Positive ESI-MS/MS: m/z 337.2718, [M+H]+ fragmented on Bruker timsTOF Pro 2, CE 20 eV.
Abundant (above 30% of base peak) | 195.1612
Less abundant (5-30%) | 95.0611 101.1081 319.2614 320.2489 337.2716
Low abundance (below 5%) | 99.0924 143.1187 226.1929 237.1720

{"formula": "C17H32N6O", "smiles": "CC(C)CC(CN)NC(=O)N1CCCN(Cc2cnn(C)c2)CC1"}
